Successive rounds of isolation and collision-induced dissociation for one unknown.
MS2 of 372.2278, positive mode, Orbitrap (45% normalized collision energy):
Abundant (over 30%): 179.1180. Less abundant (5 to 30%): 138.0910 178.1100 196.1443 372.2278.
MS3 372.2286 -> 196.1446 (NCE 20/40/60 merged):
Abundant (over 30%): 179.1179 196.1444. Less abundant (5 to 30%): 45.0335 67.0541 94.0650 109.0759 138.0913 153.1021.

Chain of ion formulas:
C21H30N3O3+ -(C11H12O2)-> C10H18N3O+
Adduct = [M+H]+
Formula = C21H29N3O3
Smiles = Cc1nc2c(n1CCO)CCC(NC(=O)Cc1cccc(OC(C)C)c1)C2
